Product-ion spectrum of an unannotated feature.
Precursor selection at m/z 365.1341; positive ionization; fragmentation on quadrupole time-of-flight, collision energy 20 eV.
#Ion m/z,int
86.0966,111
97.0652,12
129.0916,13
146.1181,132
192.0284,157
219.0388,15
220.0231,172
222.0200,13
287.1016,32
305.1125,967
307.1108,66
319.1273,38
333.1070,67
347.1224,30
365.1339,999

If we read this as [M+H]+, the neutral should be 365.1341 - 1.0073 = 364.1268 Da.
Mass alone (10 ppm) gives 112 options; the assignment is C18H21FN2O3S, error +3.1 ppm, RDBE 9.
Fragment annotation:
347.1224 C18H20FN2O2S+, loss of water (H2O)
333.1070 C17H18FN2O2S+, loss of methanol (CH4O)
319.1273 C17H20FN2OS+, loss of formic acid (or H2O + CO) (CH2O2)
305.1125 C16H18FN2OS+, loss of C2H4O2
287.1016 C16H16FN2S+, loss of C2H6O3
220.0231 C11H7FNOS+, loss of C7H15NO2
192.0284 C10H7FNS+, loss of C8H15NO3
146.1181 C7H16NO2+, loss of C11H6FNOS
86.0966 C5H12N+, loss of C13H10FNO3S; leucine/isoleucine immonium
With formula C18H21FN2O3S, the structure that explains the spectrum is COC(=O)C(CC(C)C)NC(=O)Cc1csc(-c2ccc(F)cc2)n1.
